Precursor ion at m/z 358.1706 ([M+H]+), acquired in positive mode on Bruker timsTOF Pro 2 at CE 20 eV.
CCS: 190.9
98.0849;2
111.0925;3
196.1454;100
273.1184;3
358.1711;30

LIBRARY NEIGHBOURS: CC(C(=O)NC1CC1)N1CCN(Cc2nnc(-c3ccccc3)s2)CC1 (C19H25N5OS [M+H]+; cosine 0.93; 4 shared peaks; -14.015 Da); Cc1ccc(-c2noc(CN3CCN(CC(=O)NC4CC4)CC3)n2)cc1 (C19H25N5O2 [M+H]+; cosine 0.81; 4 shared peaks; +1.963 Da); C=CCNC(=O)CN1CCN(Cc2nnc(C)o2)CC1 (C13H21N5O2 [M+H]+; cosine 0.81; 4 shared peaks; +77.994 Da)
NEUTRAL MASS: 357.1623
CANDIDATE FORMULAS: C15H21F6N3 (-1.8 ppm), C10H25ClFN9S (+2.0 ppm), C18H23N5OS (+2.8 ppm), C17H25ClFN3O2 (+3.9 ppm), C10H27N7O3S2 (+4.6 ppm); 52 CHNOPSFCl formulas within 10 ppm
FORMULA: C18H23N5OS
FRAGMENTS: 273.1184 C14H17N4S+, 196.1454 C10H18N3O+
RDBE: 10
SMILES: N1(CC(=O)NC2CC2)CCN(Cc2nnc(-c3ccccc3)s2)CC1
NAME: N-cyclopropyl-2-{4-[(5-phenyl-1,3,4-thiadiazol-2-yl)methyl]piperazin-1-yl}acetamide
